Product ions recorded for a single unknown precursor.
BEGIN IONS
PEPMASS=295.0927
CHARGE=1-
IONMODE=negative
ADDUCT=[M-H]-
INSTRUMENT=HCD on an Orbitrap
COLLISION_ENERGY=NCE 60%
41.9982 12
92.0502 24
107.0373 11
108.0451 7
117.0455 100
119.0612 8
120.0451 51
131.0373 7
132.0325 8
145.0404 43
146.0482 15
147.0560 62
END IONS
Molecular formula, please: C13H16N2O6. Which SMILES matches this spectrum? COC(=O)C(NC(=O)c1cccc(NC=O)c1O)C(C)O. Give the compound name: N--Formylantimycic acid methyl ester.
